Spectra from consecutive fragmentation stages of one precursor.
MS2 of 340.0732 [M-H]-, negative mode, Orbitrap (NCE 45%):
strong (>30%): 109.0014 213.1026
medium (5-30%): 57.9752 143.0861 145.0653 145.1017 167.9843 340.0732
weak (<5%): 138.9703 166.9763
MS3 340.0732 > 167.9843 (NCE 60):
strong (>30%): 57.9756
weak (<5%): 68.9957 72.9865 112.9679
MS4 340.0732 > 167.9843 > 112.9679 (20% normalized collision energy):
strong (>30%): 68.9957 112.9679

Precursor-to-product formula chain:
C15H13F3N3OS- -(C12H12O)-> C3HF3N3S- -(CHN3)-> C2F3S-
Formula	C15H14F3N3OS
Smiles	FC(F)(F)c1nnc(NC(=O)C2(c3cc(C)cc(C)c3)CC2)s1
